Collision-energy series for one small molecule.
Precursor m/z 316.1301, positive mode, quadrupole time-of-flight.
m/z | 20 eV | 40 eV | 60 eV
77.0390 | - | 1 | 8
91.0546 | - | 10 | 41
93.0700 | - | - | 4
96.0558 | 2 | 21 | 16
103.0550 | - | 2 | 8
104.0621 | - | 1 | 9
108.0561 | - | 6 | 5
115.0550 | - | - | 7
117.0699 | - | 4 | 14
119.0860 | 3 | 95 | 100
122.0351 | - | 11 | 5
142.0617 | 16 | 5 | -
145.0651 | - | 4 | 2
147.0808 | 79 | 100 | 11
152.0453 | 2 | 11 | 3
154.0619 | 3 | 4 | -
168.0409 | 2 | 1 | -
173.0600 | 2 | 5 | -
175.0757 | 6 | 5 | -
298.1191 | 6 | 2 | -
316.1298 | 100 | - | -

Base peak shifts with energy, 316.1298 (C16H18N3O4+) first, then 119.0860 (C9H11+) at the top of the ramp.
1. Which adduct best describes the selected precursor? [M+H]+
2. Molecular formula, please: C16H17N3O4
3. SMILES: Cc1cc2c(cc1C)C(C(=O)Nc1ccn(CC(=O)O)n1)CO2
